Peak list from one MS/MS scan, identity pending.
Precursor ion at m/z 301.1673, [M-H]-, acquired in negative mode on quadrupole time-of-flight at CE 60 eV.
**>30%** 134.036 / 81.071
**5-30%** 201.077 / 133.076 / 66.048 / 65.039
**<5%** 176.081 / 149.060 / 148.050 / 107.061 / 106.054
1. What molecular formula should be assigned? C16H22N4O2
2. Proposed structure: CC(C)(C)C#CC(=O)N1CCCCC1c1[nH]ncc1C(N)=O
